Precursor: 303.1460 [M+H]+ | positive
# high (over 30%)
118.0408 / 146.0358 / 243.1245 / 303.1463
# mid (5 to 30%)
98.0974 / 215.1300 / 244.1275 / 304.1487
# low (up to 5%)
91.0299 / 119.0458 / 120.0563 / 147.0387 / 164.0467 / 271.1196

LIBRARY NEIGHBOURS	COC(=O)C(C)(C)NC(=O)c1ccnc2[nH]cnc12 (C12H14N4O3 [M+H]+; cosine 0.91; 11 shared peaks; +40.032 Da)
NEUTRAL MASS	302.1379
FORMULA	C15H18N4O3
FRAGMENTS	271.1196 C14H15N4O2+, 243.1245 C13H15N4O+, 215.1300 C12H15N4+, 146.0358 C7H4N3O+, 118.0408 C6H4N3+, 98.0974 C6H12N+
RDBE	9
SMILES	C1CC(C)CC(C(=O)OC)N1C(=O)c1ccnc2[nH]cnc12
INSTRUMENT	Bruker timsTOF Pro 2
COLLISION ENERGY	20/40/60 eV combined
CCS	170.0
